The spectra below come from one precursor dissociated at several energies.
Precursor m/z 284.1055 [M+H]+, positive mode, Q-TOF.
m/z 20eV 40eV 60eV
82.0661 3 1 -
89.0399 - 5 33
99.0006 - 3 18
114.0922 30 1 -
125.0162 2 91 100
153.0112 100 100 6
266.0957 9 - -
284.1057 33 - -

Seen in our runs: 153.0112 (C8H6ClO+) tops the low-energy scan, 125.0162 (C7H6Cl+) tops the high-energy scan.
formula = C14H18ClNO3
smiles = COC1CC(CO)N(C(=O)c2cccc(Cl)c2C)C1
name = [(2S,4S)-1-(3-chloro-2-methylbenzoyl)-4-methoxypyrrolidin-2-yl]methanol
